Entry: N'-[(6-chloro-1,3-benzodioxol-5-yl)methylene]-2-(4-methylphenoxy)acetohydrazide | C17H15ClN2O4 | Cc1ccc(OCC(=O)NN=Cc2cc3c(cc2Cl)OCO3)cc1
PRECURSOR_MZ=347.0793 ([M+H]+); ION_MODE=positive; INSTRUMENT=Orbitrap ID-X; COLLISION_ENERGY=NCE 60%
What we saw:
m/z | height | assignment
----- | ----- | -----
90.0334 | 15 | 
91.0539 | 41 | C7H7+
93.0695 | 30 | C7H9+
95.0488 | 10 | C6H7O+
98.9992 | 16 | C5H4Cl+
109.0644 | 17 | C7H9O+
119.0601 | 19 | C7H7N2+
121.0644 | 30 | C8H9O+
138.0101 | 13 | C7H5ClN+
154.9891 | 17 | C7H4ClO2+
162.0420 | 11 | C8H6N2O2+
163.0500 | 55 | C8H7N2O2+
169.0049 | 39 | 
175.0501 | 29 | C9H7N2O2+
178.9893 | 15 | 
182.0002 | 45 | C8H5ClNO2+
183.0080 | 100 | 
205.0608 | 11 | C10H9N2O3+
209.0001 | 29 | 
211.0269 | 24 | C9H8ClN2O2+
